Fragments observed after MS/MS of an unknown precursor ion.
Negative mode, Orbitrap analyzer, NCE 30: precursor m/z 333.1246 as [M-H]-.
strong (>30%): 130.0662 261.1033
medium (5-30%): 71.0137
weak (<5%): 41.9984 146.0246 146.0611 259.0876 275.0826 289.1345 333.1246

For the [M-H]- case the neutral comes to 333.1246 + 1.0073 = 334.1319 Da.
We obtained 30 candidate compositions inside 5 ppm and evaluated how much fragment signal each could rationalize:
C20H18N2O3 +0.4 ppm, 100%
C10H16F2N8O3 +1.6 ppm, 100%
C12H22N4O5S +2.4 ppm, 100%
Candidate C20H18N2O3 preferred (+0.4 ppm, RDBE 13); candidates such as C10H16F2N8O3 achieve the same coverage only with more heteroatom kinds.
Consistent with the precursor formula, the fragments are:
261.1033 C17H13N2O-, loss of C3H4O2
259.0876 C17H11N2O-, loss of C3H6O2
130.0662 C9H8N-, loss of C11H9NO3
71.0137 C3H3O2-, loss of C17H14N2O
Output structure Cc1[nH]c2ccccc2c1C1c2ccccc2C(=O)N1CCC(=O)O, formula C20H18N2O3.
Because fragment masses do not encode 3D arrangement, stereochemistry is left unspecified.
